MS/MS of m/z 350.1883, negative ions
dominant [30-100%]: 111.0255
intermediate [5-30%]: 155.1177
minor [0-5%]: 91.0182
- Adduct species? [M-H]-
- Formulas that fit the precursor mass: C18H26FN3O3 (-0.7 ppm), C13H27ClFN7O (+1.7 ppm), C20H30ClNO2 (-2.6 ppm), C16H25F4N3O (+6.3 ppm), C14H22FN9O (+7.0 ppm); 31 CHNOPSFCl formulas within 10 ppm
- Composition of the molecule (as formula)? C18H26FN3O3
- What's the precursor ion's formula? C18H25FN3O3-
- Tentative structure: CCNC(=O)C1CCCN(C(=O)NC(C)COc2ccc(F)cc2)C1
- Instrument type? Bruker timsTOF Pro 2
- CE: 20/40/60 eV combined
- CCS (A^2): 185.9
